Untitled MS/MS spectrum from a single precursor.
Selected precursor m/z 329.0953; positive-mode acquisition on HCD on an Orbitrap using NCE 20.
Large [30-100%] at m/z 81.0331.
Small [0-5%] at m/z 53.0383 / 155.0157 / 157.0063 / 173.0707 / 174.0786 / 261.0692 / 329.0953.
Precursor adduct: [M+H]+. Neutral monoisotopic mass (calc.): 328.0882. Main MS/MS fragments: 261.0692 C13H13N2O2S+, 81.0331 C5H5O+. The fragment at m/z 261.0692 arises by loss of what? C4H4O. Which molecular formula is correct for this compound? C17H16N2O3S. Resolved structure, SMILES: Cc1ccc(S(=O)(=O)N(Cc2ccco2)c2ccccn2)cc1.
